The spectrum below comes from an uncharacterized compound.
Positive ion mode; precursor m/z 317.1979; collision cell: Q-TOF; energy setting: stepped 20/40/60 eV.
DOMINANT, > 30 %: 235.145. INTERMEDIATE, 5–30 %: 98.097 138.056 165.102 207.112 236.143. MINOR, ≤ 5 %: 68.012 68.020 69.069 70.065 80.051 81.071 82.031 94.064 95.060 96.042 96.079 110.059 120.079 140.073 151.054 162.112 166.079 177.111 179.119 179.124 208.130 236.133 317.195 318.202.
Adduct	[M+H]+
Neutral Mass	316.1899
Precursor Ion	C17H25N4O2+
Fragments	235.145 C13H19N2O2+, 207.112 C11H15N2O2+, 98.097 C6H12N+
Formula	C17H24N4O2
Rdbe	8
Groups	amide; piperidine; pyrazole
Smiles	C1CCCC(Cn2cc(C)cn2)N1C(=O)c1c(CC)noc1C
